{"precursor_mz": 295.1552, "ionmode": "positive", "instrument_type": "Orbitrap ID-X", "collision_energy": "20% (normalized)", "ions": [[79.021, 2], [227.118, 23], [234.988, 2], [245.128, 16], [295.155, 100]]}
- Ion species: [M+H-H2O]+
- Empirical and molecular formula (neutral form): C17H20N4O2
- What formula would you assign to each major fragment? 227.118 C14H15N2O+
- Compound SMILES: c1ccc(OCC(=O)Nc2ccn[nH]2)c2ccn(CC(C)C)c12
